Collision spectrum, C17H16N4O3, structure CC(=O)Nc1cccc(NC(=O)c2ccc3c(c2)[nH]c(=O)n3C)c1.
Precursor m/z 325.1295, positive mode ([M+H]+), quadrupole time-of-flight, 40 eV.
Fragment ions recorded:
BEGIN PEAKS
(307.1218, 58) C17H15N4O2+
(175.0511, 1000) C9H7N2O2+
(151.0849, 21)
(149.0705, 30) C8H9N2O+
(147.0565, 181) C8H7N2O+
(134.0593, 30) C8H8NO+
(109.0669, 33)
(92.0506, 22) C6H6N+
END PEAKS
CCS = 146.0
